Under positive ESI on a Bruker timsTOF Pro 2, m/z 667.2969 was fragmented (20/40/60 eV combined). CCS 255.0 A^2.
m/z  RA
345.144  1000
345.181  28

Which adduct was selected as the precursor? [2M+Na]+. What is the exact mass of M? 322.1542. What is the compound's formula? C17H18N6O. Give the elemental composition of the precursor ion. C34H36N12NaO2+. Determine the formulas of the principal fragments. 345.144 C17H18N6NaO+. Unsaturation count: 12.
